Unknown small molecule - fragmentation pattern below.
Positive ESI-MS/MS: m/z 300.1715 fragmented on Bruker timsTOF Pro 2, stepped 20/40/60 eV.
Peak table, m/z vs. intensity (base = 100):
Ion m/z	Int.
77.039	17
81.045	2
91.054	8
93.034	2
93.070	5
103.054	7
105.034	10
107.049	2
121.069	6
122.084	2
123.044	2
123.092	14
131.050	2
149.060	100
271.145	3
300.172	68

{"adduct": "[M+H]+", "formula": "C17H21N3O2", "smiles": "c1cc(CNCC2CCCn3ccnc32)c2c(c1)OCCO2", "name": "[(2,3-dihydro-1,4-benzodioxin-5-yl)methyl]({5H,6H,7H,8H-imidazo[1,2-a]pyridin-8-yl}methyl)amine"}
